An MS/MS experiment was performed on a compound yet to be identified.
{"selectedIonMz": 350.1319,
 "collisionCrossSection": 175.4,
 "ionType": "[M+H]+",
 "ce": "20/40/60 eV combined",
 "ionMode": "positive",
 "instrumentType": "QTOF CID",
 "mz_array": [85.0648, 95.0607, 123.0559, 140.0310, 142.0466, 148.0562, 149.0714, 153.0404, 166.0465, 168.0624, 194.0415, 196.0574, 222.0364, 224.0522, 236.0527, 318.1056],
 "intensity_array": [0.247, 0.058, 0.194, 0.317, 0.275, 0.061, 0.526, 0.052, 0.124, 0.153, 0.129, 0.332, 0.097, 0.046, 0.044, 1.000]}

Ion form [M+H]+; neutral M computed as 350.1319 - 1.0073 = 349.1246.
Against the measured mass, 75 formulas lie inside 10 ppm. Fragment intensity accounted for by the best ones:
C10H17F2N9OS +0.4 ppm, 95%
C17H17F2N3O3 +2.4 ppm, 99%
C11H19N5O8 +3.6 ppm, 83%
C12H18ClF2N7O +4.8 ppm, 95%
Formula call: C17H17F2N3O3 | +2.4 ppm | RDBE 10
Interpretation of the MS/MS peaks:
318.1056 C16H14F2N3O2+, loss of methanol (CH4O)
196.0574 C10H8F2NO+, loss of C7H10N2O2
168.0624 C9H8F2N+, loss of C8H10N2O3
149.0714 C8H9N2O+, loss of C9H9F2NO2
142.0466 C7H6F2N+, loss of C10H12N2O3
140.0310 C7H4F2N+, loss of C10H14N2O3
85.0648 C5H9O+, loss of C12H9F2N3O2
Each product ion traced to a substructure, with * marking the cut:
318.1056 *C1(c2noc(C3CC(=O)N(c4ccc(F)cc4F)C3)n2)CCC1
196.0574 *C1CC(=O)N(c2ccc(F)cc2F)C1
142.0466 *CN(*)c1ccc(F)cc1F
140.0310 *CN(*)c1ccc(F)cc1F
Structure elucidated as COC1(c2noc(C3CC(=O)N(c4ccc(F)cc4F)C3)n2)CCC1; its formula is C17H17F2N3O3.
